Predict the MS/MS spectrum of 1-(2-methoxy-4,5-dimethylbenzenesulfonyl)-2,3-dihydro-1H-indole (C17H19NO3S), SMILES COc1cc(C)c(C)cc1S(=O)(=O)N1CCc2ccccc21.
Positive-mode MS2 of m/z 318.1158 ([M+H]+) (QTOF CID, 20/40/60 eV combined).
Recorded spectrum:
91.054: 15 / 116.050: 3 / 117.057: 2 / 118.065: 98 / 119.073: 100 / 134.060: 13 / 182.028: 13 / 318.115: 3
Ion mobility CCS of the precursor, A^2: 171.1
